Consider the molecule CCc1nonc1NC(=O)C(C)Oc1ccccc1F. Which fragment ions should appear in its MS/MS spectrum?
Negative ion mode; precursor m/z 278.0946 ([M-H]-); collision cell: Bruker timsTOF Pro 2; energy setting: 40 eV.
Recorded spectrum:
91.0191 8
111.0253 100
Collision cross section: 161.2
